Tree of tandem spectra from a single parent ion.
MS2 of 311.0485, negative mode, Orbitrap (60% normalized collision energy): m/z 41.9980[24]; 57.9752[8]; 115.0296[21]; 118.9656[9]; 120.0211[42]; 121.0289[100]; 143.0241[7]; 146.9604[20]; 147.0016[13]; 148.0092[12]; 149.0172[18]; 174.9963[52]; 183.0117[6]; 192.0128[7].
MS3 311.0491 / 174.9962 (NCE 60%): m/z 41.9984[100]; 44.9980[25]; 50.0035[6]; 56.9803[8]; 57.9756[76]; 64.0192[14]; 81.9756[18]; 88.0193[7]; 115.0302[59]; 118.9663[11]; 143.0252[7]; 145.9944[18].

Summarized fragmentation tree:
C16H11N2O3S-, minus C8H8O2 gives C8H3N2OS-
ADDUCT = [M-H]-
FORMULA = C16H12N2O3S
SMILES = COC(=O)c1ccc(C(=O)Nc2ccc3scnc3c2)cc1
